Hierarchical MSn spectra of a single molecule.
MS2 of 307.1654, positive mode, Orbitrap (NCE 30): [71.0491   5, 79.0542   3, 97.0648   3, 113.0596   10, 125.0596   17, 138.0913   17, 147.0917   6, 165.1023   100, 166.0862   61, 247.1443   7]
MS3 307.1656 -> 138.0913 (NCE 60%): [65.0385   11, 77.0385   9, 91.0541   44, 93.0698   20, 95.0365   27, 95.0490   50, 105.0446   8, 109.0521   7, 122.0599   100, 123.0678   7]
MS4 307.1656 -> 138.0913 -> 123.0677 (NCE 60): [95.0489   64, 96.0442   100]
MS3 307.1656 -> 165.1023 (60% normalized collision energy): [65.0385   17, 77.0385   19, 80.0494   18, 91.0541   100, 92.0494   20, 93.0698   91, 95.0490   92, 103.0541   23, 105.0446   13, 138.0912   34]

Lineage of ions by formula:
C16H23N2O4+ -(C7H10O3)-> C9H13N2O+
- Precursor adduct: [M+H]+
- Predicted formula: C16H22N2O4
- What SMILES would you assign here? c1cc(C(C)C)cnc1C(=O)NC1(CC(=O)O)CCOCC1
